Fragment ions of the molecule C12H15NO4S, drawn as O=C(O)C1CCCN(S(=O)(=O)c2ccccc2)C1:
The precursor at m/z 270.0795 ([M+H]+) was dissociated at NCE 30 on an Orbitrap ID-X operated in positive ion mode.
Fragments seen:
77.039 = 4 [C6H5+]; 82.065 = 2 [C5H8N+]; 83.073 = 5 [C5H9N+]; 95.049 = 12 [C6H7O+]; 141.001 = 45 [C6H5O2S+]; 170.027 = 72 [C7H8NO2S+]; 224.074 = 100 [C11H14NO2S+]
